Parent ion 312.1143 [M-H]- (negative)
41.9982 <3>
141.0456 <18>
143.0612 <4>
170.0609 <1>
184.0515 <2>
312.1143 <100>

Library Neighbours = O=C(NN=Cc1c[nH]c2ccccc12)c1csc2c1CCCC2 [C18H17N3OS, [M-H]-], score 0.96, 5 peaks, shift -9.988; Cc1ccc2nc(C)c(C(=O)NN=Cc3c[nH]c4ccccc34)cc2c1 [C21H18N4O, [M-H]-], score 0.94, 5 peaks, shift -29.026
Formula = C20H15N3O
Fragments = 143.0612 C9H7N2-, 141.0456 C9H5N2-
Diagnostic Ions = 41.9982 = cyanate
Smiles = O=C(NN=Cc1c[nH]c2ccccc12)c1cccc2ccccc12
Instrument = Orbitrap ID-X
Collision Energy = 20% (normalized)
